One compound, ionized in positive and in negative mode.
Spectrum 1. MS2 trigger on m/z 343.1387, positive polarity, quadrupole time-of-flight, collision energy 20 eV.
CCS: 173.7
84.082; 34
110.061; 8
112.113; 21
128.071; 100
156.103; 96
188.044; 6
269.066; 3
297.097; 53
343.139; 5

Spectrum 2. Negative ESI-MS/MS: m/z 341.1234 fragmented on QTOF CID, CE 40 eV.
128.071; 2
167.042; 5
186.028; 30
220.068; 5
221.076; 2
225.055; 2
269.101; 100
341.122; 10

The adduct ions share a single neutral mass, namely 342.1314 from 343.1387 as [M+H]+; 342.1307 from 341.1234 as [M-H]-.
1. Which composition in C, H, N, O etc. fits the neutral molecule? C15H17F3N4O2
2. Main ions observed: from the [M+H]+ precursor, 297.097 C13H12F3N4O+; 156.103 C8H14NO2+; 128.071 C6H10NO2+; 112.113 C7H14N+; 84.082 C5H10N+
3. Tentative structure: CCOC(=O)N1CCC(Nc2nc(C(F)(F)F)ccc2C#N)CC1
4. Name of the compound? ethyl 4-{[3-cyano-6-(trifluoromethyl)pyridin-2-yl]amino}piperidine-1-carboxylate
